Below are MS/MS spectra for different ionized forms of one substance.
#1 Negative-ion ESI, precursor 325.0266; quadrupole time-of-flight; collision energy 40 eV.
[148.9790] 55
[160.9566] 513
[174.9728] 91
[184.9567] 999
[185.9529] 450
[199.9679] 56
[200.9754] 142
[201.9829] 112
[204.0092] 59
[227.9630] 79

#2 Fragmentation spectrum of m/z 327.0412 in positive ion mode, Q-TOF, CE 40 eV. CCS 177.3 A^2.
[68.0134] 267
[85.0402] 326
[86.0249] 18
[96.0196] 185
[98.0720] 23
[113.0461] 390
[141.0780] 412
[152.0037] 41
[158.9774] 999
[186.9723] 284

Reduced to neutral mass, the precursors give 326.0339 from 325.0266 as [M-H]-, 326.0339 from 327.0412 as [M+H]+.
What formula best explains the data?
C13H12Cl2N4O2
Major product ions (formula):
from the [M+H]+ precursor, 186.9723 C8H5Cl2O+; 158.9774 C7H5Cl2+; 141.0780 C5H9N4O+; 113.0461 C3H5N4O+; 68.0134 C3H2NO+
Compound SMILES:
CCn1nncc1C(=O)NC1COc2c1ccc(Cl)c2Cl
